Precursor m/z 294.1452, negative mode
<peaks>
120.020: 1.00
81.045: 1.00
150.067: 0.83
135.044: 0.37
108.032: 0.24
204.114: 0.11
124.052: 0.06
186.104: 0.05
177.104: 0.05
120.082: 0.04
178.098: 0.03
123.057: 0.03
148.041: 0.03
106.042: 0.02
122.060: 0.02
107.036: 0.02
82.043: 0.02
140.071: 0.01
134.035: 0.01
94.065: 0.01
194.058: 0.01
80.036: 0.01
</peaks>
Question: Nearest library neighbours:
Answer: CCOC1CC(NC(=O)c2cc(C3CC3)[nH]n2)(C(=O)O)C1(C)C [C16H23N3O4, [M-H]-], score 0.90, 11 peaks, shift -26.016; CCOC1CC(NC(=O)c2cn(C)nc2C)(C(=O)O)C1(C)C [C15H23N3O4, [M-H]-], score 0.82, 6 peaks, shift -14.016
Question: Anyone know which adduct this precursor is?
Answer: [M-H]-
Question: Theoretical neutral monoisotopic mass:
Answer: 295.1532
Question: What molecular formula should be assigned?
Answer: C14H21N3O4
Question: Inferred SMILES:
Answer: CCOC1CC(NC(=O)c2cc(C)[nH]n2)(C(=O)O)C1(C)C
Question: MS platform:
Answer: Bruker timsTOF Pro 2
Question: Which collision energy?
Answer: 40 eV
Question: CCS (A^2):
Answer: 186.1
